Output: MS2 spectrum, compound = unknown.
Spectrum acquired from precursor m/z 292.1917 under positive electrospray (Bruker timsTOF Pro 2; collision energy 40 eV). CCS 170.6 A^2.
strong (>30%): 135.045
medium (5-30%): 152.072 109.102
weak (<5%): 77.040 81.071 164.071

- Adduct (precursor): [M+H]+
- exact_mass_neutral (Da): 291.1834
- Which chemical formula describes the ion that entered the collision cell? C17H26NO3+
- List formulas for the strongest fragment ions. 152.072 C8H10NO2+; 135.045 C8H7O2+; 109.102 C8H13+
- Looking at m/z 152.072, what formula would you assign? C8H10NO2+
- Which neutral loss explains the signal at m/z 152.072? C9H16O
- What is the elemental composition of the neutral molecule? C17H25NO3
- Index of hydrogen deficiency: 6
- Functional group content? amide; methoxy; furan
- Please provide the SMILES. COC1CCC(C)(CNC(=O)c2occ3c2CCC3)CC1
